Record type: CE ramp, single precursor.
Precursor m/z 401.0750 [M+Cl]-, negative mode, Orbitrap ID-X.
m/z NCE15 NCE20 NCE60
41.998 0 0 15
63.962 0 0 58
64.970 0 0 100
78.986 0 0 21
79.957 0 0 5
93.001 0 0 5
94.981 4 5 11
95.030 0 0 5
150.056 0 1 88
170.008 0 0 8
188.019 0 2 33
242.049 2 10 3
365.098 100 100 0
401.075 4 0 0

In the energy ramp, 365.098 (C17H18FN2O4S-) starts as the base peak and 64.970 (HO2S-) ends as it.
Determine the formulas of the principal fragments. 365.098 C17H18FN2O4S-; 242.049 C10H12NO4S-; 188.019 C7H7FNO2S-; 150.056 C8H8NO2-; 78.986 CH3O2S-; 64.970 HO2S-; 63.962 O2S-; 41.998 CNO-. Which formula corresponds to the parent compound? C17H19FN2O4S. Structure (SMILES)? COc1cccc(C(=O)NCCS(=O)(=O)NCc2ccc(F)cc2)c1.
